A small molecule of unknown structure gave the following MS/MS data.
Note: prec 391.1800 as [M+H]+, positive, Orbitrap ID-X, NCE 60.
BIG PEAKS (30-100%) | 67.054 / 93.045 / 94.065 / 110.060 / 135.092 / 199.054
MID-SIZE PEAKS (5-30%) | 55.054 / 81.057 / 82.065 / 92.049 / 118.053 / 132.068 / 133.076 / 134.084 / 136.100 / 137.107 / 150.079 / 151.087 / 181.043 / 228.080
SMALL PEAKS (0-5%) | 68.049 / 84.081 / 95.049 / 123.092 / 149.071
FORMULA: C19H26N4O3S
GROUPS: sulfonamide, pyridine, piperidine, pyrazole
SMILES: N1(S(=O)(=O)c2c3c(nn2C)CCCC3)CCC(Oc2ncccc2C)CC1
